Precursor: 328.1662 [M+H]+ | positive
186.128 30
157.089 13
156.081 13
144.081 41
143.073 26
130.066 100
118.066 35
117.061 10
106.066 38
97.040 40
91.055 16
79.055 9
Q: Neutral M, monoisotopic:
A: 327.1583
Q: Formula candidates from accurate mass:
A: C18H21N3O3 (+1.9 ppm), C12H22N7O2P (+5.1 ppm), C10H26ClN7OS (-5.8 ppm); 36 CHNOPSFCl formulas within 10 ppm
Q: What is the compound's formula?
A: C18H21N3O3
Q: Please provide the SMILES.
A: Cc1noc(COCC(=O)N2CC3(CCCC3)c3ccccc32)n1
Q: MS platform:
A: Bruker timsTOF Pro 2
Q: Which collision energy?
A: 60 eV
Q: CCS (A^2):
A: 179.7
